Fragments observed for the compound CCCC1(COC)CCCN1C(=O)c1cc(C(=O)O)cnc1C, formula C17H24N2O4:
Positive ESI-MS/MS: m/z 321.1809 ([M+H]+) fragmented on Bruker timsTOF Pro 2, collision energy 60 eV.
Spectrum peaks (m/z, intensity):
'65.039': 7, '67.018': 7, '79.054': 3, '80.050': 44, '82.065': 17, '85.065': 5, '92.050': 22, '108.045': 50, '118.029': 13, '120.045': 18, '126.129': 5, '136.040': 100, '138.054': 7, '151.063': 8, '164.035': 33, '166.050': 23
Collision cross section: 179.3
